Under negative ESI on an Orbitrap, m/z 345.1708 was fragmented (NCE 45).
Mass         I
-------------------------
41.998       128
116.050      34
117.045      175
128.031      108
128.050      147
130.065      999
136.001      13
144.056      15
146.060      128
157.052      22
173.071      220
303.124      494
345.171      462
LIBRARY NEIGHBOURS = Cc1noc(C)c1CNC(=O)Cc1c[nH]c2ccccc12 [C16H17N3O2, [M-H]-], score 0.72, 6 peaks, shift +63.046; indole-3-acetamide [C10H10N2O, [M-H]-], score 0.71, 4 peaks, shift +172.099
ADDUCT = [M-H]-
NEUTRAL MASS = 346.1794
FORMULA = C21H22N4O
FRAGMENTS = 303.124 C18H15N4O-, 173.071 C10H9N2O-, 130.065 C9H8N-, 128.050 C9H6N-, 117.045 C7H5N2-, 116.050 C8H6N-, 41.998 CNO-
NAME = 2-(1H-INDOL-3-YL)-N-{[1-(PROPAN-2-YL)-1H-1,3-BENZODIAZOL-5-YL]METHYL}ACETAMIDE
SMILES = CC(C)n1cnc2cc(CNC(=O)Cc3c[nH]c4ccccc34)ccc21
